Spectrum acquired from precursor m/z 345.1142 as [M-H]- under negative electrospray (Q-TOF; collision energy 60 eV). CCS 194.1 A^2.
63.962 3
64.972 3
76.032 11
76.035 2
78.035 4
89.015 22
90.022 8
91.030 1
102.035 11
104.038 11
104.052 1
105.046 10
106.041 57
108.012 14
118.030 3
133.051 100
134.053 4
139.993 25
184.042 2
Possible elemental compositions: C13H12F2N10 (+0.1 ppm), C15H18N6O2S (+0.8 ppm), C14H19F5O4 (+3.3 ppm), C12H24F2N2O3S2 (+5.3 ppm), C17H24F2OS2 (-6.3 ppm); 88 CHNOPSFCl formulas within 10 ppm. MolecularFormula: C15H18N6O2S. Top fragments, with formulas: 133.051 C6H5N4-, 108.012 C2H6NO2S-, 102.035 C7H4N-, 76.032 C6H4-. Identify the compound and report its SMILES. Cc1nc2ccc(NCc3ccc(S(=O)(=O)N(C)C)cc3)nn2n1.
